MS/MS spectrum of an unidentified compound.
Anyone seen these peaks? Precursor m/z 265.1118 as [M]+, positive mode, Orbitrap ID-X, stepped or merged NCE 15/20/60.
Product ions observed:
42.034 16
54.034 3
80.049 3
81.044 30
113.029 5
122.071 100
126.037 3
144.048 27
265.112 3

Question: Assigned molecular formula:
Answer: C12H17N4OS+
Question: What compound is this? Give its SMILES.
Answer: Cc1ncc(C[n+]2csc(CCO)c2C)c(N)n1
Question: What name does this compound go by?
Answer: thiamine
Question: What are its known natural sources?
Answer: Escherichia coli, Homo sapiens, Trigonella foenum-graecum and others
